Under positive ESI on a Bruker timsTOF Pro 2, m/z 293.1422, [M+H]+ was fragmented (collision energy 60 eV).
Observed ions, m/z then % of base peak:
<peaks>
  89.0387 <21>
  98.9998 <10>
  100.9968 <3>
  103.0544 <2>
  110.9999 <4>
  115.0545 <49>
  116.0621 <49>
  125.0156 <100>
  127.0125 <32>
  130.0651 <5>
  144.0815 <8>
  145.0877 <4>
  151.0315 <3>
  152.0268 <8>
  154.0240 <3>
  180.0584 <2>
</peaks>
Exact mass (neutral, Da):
292.1342
Identify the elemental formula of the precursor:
C16H22ClN2O+
Fragment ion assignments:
125.0156 C7H6Cl+; 116.0621 C9H8+; 115.0545 C9H7+
Note: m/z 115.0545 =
C9H7+
Neutral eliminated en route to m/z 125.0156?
C9H16N2O
Can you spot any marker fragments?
125.0156 = chlorobenzyl
Give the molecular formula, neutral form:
C16H21ClN2O
Number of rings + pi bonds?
7
Annotated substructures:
amide; secondary amine; benzene ring; aryl chloride
What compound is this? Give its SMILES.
O=C(CNC1(c2cccc(Cl)c2)CC1)NC1CCCC1
Best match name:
2-{[1-(3-chlorophenyl)cyclopropyl]amino}-N-cyclopentylacetamide
